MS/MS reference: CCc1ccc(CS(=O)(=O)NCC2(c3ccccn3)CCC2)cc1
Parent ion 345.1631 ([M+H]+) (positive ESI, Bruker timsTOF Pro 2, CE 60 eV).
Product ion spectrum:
large: [91.055	119.086	117.071	104.063]
medium: [103.055	77.040	106.066	115.055	93.071	78.047	79.055]
Ion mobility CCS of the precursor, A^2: 180.6
